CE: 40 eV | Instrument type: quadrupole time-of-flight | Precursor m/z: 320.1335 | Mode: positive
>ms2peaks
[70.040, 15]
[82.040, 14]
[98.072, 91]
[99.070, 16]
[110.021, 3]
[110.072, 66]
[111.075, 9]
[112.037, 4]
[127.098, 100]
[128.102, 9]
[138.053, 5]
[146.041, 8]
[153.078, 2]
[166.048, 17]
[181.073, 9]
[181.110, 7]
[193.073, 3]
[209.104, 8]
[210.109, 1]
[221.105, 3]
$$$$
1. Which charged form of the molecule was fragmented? [M+H]+
2. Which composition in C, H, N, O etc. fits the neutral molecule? C12H16F3N5O2
3. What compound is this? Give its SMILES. O=C1CC(C(=O)NCc2nncn2CC)CN1CC(F)(F)F
